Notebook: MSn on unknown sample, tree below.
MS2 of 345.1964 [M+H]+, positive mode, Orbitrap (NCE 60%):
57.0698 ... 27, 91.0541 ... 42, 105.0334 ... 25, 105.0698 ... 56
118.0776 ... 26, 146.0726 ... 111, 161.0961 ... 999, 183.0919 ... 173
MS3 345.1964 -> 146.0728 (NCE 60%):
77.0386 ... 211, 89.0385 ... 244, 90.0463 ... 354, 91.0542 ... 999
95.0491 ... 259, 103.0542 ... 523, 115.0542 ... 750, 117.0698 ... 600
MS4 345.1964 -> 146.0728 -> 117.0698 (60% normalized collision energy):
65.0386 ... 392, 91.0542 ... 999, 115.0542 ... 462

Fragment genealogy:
C23H25N2O+ -(C13H15N2)-> C10H10O+ -(CHO)-> C9H9+
formula: C23H24N2O
smiles: CC(C)(C)c1ccc(C(=O)Nc2ccc(Nc3ccccc3)cc2)cc1
